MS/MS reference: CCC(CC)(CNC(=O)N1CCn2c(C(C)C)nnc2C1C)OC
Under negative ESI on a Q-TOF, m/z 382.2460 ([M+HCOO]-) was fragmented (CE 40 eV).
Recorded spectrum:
(136.088 0.21)
(137.097 0.25)
(167.118 0.03)
(177.115 0.07)
(179.131 1.00)
Ion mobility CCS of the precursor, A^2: 198.3
